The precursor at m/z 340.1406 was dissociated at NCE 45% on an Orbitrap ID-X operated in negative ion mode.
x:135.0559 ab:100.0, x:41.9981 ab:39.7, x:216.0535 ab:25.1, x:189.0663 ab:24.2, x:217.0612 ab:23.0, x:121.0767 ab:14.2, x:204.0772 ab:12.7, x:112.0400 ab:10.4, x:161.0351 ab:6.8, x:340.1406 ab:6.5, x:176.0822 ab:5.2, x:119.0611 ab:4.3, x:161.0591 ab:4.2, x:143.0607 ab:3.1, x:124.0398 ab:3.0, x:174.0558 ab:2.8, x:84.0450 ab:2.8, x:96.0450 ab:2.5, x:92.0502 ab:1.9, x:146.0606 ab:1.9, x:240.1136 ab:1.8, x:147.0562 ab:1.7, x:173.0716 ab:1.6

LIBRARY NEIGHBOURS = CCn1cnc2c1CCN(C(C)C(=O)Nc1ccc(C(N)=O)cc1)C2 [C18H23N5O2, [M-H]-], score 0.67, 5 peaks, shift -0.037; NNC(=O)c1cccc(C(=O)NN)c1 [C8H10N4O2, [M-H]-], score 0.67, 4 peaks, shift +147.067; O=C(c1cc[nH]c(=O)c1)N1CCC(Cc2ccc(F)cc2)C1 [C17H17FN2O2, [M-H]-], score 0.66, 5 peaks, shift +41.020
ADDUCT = [M-H]-
CANDIDATE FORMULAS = C13H24FNO8 (-2.1 ppm), C17H19N5O3 (-2.7 ppm), C10H24FN7OS2 (+3.2 ppm); 22 CHNOPSFCl formulas within 5 ppm
FORMULA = C17H19N5O3
FRAGMENTS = 217.0612 C11H9N2O3-, 189.0663 C10H9N2O2-, 135.0559 C7H7N2O-, 121.0767 C7H9N2-, 41.9981 CNO-
RDBE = 11
SMILES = CN1C(=O)CC(C(=O)Nc2cccc(C(N)=O)c2)C1c1ccnn1C
